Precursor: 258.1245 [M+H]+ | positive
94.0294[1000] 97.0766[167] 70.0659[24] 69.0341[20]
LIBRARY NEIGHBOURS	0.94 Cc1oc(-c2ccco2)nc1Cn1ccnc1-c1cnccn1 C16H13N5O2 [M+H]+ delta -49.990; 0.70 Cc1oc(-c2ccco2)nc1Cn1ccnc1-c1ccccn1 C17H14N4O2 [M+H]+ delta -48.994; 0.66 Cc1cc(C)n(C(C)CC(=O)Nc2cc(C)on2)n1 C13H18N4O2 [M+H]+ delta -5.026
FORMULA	C14H15N3O2
FRAGMENTS	97.0766 C5H9N2+, 94.0294 C5H4NO+
GROUPS	furan, imidazole
SMILES	o1c(-c2ccco2)nc(Cn2cnc(C)c2C)c1C
INSTRUMENT	Bruker timsTOF Pro 2
COLLISION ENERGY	60 eV
CCS	162.8
